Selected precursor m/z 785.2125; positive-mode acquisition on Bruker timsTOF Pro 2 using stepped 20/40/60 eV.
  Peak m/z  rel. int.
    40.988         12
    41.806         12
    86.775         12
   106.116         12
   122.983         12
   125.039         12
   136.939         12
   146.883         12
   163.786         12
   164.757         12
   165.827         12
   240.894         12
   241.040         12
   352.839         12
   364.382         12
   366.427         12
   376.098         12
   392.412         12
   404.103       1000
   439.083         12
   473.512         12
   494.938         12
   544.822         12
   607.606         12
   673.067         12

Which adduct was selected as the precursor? [2M+Na]+. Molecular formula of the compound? C17H21Cl2N5O. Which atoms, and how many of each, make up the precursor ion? C34H42Cl4N10NaO2+. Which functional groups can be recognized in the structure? amide, primary amine, benzene ring, piperidine, aryl chloride. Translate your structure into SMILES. NCCn1cc(C(=O)N2CCC(Cc3cc(Cl)ccc3Cl)CC2)nn1.
